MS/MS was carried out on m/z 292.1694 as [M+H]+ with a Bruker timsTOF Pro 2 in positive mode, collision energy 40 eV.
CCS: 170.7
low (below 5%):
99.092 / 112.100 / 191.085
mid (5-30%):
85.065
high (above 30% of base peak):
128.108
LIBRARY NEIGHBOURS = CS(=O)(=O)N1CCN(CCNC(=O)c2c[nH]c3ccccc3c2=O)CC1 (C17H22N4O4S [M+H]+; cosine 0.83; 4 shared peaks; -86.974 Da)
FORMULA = C12H25N3O3S
SMILES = CCCCC(=O)NCCN1CCN(S(C)(=O)=O)CC1
